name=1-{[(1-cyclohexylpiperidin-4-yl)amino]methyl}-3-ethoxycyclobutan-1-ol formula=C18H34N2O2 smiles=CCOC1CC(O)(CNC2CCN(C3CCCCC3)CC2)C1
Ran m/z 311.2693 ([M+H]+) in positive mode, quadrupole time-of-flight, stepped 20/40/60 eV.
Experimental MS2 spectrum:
strong (>30%): 166.160 [C11H20N+] 311.270 [C18H35N2O2+]
medium (5-30%): 83.086 [C6H11+] 84.082 [C5H10N+]
CCS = 176.6
